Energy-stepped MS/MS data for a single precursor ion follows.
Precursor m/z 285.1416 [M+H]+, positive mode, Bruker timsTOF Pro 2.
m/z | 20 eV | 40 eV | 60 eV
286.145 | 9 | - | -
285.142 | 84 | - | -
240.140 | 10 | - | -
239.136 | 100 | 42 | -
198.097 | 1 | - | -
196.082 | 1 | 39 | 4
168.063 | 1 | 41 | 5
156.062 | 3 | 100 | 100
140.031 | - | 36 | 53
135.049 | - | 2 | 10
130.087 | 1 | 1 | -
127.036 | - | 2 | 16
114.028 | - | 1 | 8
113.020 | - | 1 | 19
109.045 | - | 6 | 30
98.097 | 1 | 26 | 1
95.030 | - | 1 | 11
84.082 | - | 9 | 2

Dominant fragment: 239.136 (C13H17F2N2+) at low energy, 156.062 (C8H8F2N+) at high energy.
1. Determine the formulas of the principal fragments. 239.136 C13H17F2N2+, 196.082 C10H10F2N2+, 168.063 C9H8F2N+, 156.062 C8H8F2N+, 140.031 C7H4F2N+, 127.036 C7H5F2+, 113.020 C6H3F2+, 98.097 C6H12N+
2. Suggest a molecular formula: C14H18F2N2O2
3. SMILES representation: CCC(C(=O)O)N1CCN(c2cc(F)ccc2F)CC1
